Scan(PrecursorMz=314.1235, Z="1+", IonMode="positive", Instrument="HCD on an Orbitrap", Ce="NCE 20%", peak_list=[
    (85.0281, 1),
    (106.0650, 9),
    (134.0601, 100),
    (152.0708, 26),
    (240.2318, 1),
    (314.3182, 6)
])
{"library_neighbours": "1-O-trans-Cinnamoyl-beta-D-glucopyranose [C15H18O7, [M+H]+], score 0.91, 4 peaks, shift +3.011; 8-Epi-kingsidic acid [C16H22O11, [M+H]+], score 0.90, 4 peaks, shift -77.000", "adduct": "[M+H]+", "candidate_formulas": "C14H19NO7 (+0.2 ppm), C10H16ClN9O (-1.3 ppm), C8H20FN7OS2 (+2.4 ppm), C14H23Cl2F2N (-4.3 ppm); 19 CHNOPSFCl formulas within 5 ppm", "formula": "C14H19NO7", "class": "Lipids and lipid-like molecules > Fatty Acyls > Fatty acyl glycosides", "smiles": "C(N)(=O)C(OC1OC(CO)C(O)C(O)C1O)c1ccccc1"}
